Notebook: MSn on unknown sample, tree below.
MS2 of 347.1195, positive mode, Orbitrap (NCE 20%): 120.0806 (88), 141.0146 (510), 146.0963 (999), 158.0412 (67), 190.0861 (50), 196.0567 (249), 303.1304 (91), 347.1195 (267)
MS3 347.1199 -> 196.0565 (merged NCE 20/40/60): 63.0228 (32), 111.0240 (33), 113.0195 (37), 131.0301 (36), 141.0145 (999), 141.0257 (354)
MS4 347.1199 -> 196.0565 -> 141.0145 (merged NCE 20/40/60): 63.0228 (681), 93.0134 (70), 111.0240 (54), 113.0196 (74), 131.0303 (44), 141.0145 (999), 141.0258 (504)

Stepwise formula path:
C18H17F2N2O3+ -(C8H9NO2)-> C10H8F2NO+ -(C3H5N)-> C7H3F2O+
Precursor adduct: [M+H]+. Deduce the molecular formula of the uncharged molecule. C18H16F2N2O3. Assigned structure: Cc1ccc(N2CC(CNC(=O)c3c(F)cccc3F)OC2=O)cc1.
